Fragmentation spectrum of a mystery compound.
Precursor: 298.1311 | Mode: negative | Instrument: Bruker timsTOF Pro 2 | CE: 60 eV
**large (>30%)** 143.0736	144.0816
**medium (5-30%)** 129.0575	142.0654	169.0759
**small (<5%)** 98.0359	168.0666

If [M-H]- is correct, the neutral compound is 298.1311 + 1.0073 = 299.1384 Da.
My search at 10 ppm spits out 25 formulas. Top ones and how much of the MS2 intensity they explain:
C15H17N5O2 +0.5 ppm, 100%
C12H18FN5O3 -3.3 ppm, 96%
C8H22N5O5P +8.4 ppm, 99%
C13H16F3N5 +8.7 ppm, 100%
C15H17N5O2 and C13H16F3N5 explain the fragments about equally well. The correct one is C15H17N5O2 (+0.5 ppm, RDBE 10).
Subformula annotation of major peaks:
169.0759 C11H9N2-, loss of C4H7N3O2
144.0816 C10H10N-, loss of C5H6N4O2
143.0736 C10H9N-, loss of C5H7N4O2
142.0654 C10H8N-, loss of C5H8N4O2
129.0575 C9H7N-, loss of C6H9N4O2
Formula C15H17N5O2 - structure Cc1ccc2[nH]c(C(=O)NCc3n[nH]c(=O)n3C)cc2c1C.
